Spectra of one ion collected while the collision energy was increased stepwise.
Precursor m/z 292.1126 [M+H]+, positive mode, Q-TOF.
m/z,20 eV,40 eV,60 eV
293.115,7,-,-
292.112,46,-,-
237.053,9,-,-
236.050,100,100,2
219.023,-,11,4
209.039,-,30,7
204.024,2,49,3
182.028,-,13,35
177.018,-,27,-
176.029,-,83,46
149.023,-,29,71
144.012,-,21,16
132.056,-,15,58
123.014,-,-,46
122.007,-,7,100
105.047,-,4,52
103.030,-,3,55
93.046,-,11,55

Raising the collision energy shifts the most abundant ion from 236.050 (C10H10N3O2S+) to 122.007 (C6H4NS+).
1. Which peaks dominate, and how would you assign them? 236.050 C10H10N3O2S+; 219.023 C10H7N2O2S+; 204.024 C9H6N3OS+; 176.029 C8H6N3S+; 144.012 C5H6NO2S+; 122.007 C6H4NS+; 93.046 C5H5N2+
2. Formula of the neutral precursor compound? C14H17N3O2S
3. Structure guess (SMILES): O=C(OC)c1cnc(C=Cc2cnn(C(C)(C)C)c2)s1
